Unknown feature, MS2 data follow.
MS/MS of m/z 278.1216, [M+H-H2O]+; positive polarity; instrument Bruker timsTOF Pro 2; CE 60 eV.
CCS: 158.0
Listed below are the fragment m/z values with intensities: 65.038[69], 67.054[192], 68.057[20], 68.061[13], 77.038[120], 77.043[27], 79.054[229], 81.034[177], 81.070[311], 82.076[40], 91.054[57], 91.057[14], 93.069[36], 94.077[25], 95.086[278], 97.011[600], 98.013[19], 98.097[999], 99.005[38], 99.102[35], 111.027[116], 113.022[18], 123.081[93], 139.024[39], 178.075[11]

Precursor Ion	C15H20NO2S+
Formula	C15H21NO3S
Groups	carboxylic acid, amide, thiophene
Name	2-{1-[3-(thiophen-3-yl)propanamido]cyclohexyl}acetic acid
Smiles	O=C(O)CC1(NC(=O)CCc2ccsc2)CCCCC1
